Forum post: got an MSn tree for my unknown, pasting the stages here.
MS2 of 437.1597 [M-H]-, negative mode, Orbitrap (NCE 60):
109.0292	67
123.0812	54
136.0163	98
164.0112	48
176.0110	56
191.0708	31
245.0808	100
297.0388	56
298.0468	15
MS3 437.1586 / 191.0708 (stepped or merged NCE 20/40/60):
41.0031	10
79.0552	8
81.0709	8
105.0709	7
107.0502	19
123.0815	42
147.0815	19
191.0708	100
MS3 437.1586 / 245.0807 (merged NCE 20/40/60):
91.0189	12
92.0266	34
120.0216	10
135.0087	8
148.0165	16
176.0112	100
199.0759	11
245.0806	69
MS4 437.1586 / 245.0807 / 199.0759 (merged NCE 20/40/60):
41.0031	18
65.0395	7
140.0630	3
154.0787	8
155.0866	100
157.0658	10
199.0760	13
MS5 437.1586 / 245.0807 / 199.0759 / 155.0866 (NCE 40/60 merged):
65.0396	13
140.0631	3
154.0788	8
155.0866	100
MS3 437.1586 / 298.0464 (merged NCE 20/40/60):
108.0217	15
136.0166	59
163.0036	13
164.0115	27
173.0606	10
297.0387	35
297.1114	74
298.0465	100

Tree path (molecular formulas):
C25H25O7-, minus C11H12O3 gives C14H13O4-, minus CH2O2 gives C13H11O2-, minus CO2 gives C12H11-
C25H25O7-, minus C9H15O gives C16H10O6-
FORMULA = C25H26O7
SMILES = C=C(C)C(O)Cc1c(O)cc(O)c2c(=O)c(CC=C(C)C)c(-c3ccc(O)cc3O)oc12
